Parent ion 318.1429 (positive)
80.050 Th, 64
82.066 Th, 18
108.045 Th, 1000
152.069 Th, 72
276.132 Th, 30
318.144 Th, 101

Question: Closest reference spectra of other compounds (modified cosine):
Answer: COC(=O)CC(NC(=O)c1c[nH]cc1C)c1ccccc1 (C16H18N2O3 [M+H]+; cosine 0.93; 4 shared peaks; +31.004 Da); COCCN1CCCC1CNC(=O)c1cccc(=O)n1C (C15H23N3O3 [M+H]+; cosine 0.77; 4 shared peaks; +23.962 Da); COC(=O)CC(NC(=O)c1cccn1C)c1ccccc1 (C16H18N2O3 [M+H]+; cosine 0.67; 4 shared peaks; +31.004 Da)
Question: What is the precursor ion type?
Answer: [M+H]+
Question: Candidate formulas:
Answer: C9H24N3O7P (+1.4 ppm), C14H18F3N3O2 (+1.6 ppm), C17H20FN3S (-1.8 ppm), C13H23ClF3NO2 (-4.2 ppm), C16H25ClFNS (-7.6 ppm); 39 CHNOPSFCl formulas within 10 ppm
Question: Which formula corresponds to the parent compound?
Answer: C14H18F3N3O2
Question: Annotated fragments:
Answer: 152.069 C6H9F3N+; 80.050 C5H6N+
Question: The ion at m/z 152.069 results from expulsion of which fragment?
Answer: C8H10N2O2
Question: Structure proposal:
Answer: CC(=O)N1CC(NC(=O)c2[nH]ccc2C)CCC1C(F)(F)F
Question: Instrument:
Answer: Bruker timsTOF Pro 2
Question: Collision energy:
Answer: 20/40/60 eV combined
Question: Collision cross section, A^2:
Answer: 165.0
